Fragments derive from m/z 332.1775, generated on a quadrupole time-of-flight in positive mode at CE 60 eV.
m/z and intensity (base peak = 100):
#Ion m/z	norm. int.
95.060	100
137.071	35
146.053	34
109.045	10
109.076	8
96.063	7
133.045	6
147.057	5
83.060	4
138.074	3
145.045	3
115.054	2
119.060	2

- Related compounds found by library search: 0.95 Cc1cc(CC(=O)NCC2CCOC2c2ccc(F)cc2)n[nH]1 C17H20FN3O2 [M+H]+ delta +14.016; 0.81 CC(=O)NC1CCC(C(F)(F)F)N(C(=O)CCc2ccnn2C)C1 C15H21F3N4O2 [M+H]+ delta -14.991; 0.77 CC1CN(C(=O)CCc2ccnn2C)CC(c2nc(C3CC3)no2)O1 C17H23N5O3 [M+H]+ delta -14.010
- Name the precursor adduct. [M+H]+
- Formulas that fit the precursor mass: C13H25F4N3S (-0.9 ppm), C18H22FN3O2 (+1.9 ppm), C12H24F3N3O4 (-5.0 ppm); 37 CHNOPSFCl formulas within 10 ppm
- Determine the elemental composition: C18H22FN3O2
- Which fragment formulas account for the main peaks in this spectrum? 146.053 C10H7F+, 137.071 C7H9N2O+, 133.045 C9H6F+, 109.076 C6H9N2+, 109.045 C7H6F+, 95.060 C5H7N2+, 83.060 C4H7N2+
- Please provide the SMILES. O1CCC(CNC(=O)CCc2ccnn2C)C1c1ccc(F)cc1
